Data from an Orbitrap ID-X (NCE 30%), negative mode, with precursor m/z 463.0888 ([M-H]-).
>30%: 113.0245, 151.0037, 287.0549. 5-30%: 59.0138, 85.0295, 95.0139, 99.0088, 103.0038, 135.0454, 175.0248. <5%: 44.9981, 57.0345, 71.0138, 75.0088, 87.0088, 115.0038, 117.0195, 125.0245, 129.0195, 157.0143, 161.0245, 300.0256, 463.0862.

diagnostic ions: 175.0248 = glucuronate minus water; 113.0245 = hexuronic-acid or hexose ring fragment; 59.0138 = acetate or sugar cross-ring ion
formula: C21H20O12
class: Phenylpropanoids and polyketides > Flavonoids > Flavonoid glycosides
groups: carboxylic acid, ketone, phenol, alcohol, glycoside, benzene ring
name: Eriodictyol 7-O-glucuronide
smiles: O=C1CC(c2ccc(O)c(O)c2)Oc2cc(OC3OC(C(=O)O)C(O)C(O)C3O)cc(O)c21
